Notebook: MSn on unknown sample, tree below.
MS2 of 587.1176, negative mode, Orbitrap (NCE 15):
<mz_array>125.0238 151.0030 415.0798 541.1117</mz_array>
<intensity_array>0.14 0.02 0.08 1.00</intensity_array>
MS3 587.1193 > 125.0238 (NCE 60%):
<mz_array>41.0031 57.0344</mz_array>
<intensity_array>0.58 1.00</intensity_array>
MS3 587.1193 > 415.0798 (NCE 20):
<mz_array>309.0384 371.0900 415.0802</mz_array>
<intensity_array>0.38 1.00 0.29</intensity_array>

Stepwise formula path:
C31H23O12- -(C25H18O9)-> C6H5O3-
C31H23O12- -(C7H8O5)-> C24H15O7-
1. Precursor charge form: [M+HCOO]-
2. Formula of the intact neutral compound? C30H22O10
3. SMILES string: O=C1c2c(O)cc(O)cc2OC(c2ccc(O)cc2)C1C1C(=O)c2c(O)cc(O)cc2OC1c1ccc(O)cc1
4. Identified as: Chamaejasmine
5. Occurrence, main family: Thymelaeaceae
